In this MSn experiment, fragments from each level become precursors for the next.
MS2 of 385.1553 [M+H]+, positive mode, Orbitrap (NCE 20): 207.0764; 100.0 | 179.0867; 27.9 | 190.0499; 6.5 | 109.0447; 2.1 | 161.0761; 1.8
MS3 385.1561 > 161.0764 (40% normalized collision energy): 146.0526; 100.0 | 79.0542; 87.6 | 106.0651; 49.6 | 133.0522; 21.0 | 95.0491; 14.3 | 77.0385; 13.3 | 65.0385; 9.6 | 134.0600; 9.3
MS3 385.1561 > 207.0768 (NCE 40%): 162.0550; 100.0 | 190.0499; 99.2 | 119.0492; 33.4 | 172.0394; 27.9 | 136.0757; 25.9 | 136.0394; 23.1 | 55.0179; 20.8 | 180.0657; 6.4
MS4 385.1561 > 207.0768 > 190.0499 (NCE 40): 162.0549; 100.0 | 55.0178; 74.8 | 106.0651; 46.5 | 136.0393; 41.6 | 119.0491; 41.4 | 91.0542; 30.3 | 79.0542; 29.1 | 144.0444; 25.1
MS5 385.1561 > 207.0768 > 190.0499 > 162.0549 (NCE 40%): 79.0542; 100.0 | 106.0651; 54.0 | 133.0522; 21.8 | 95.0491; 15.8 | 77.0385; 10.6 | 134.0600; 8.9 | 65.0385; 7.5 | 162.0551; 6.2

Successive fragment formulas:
C21H22FN2O4+ -(C10H12N2O4)-> C11H10F+
C21H22FN2O4+ -(C11H11FO)-> C10H11N2O3+ -(H3N)-> C10H8NO3+ -(CO)-> C9H8NO2+
FORMULA: C21H21FN2O4
SMILES: CC1Oc2c(cccc2C(=O)NC2(c3ccc(F)cc3)CCOCC2)NC1=O
